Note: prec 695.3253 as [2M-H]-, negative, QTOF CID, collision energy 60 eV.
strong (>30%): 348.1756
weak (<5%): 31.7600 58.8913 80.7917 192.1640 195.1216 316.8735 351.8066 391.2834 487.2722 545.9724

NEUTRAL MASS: 348.1661
FORMULA: C16H23F3N2O3
PRECURSOR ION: C32H45F6N4O6-
GROUPS: amide, piperidine, trifluoromethyl
SMILES: C1(C2CCN(C(=O)C3(C)CC3)CC2)OCCC1NC(=O)C(F)(F)F
